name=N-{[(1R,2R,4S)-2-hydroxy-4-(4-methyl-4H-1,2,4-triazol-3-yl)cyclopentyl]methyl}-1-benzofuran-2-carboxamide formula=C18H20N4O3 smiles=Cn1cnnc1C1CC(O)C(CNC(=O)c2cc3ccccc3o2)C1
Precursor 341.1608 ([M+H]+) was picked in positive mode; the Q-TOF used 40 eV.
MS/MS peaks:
strong (> 30 %): 162.1033 [C9H12N3+], 145.0293 [C9H5O2+]. medium (5–30 %): 323.1524 [C18H19N4O2+], 305.1399 [C18H17N4O+], 222.0920 [C15H12NO+], 205.1088 [C10H13N4O+], 147.0797, 84.0561 [C3H6N3+].
